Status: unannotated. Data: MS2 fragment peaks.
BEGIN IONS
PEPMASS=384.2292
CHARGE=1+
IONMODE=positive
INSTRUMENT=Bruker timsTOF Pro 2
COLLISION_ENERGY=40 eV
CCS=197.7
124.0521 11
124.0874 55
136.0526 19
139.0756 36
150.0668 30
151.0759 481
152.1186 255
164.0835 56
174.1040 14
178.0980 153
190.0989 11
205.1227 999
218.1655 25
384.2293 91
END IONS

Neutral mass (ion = [M+H]+): 384.2292 - 1.0073 = 383.2219 Da.
Filtering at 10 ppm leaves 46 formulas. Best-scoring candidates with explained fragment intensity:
C19H30FN3O4 -0.3 ppm, 100%
C15H29N9OS +0.9 ppm, 100%
C22H29N3O3 +2.7 ppm, 100%
Tie-break: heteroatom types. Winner C22H29N3O3 (+2.7 ppm, RDBE 10); runner-up C19H30FN3O4 needs more element kinds.
My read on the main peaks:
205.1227 C13H17O2+, loss of C9H13N3O
178.0980 C9H12N3O+, loss of C13H18O2
164.0835 C8H10N3O+, loss of C14H20O2
152.1186 C8H14N3+, loss of C14H16O3
151.0759 C9H11O2+, loss of C13H19N3O
Best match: C1CCC(C(=O)Nc2cc(C3CC3)n(CC)n2)(c2ccc(OC)c(OC)c2)C1 [C22H29N3O3]
